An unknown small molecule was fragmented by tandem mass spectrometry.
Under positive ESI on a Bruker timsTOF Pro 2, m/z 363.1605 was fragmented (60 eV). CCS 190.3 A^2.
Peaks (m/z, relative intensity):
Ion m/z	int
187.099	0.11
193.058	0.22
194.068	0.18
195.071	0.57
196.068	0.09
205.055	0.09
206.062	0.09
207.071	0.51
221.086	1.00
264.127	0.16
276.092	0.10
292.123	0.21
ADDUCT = [M+H]+
FORMULA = C16H22N6O2S
GROUPS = lactam, aniline nitrogen, thioether, piperazine, pyrimidine
SMILES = CC1C(=O)NCCN1c1nc2c(c(N3CCNC(=O)C3C)n1)SCC2
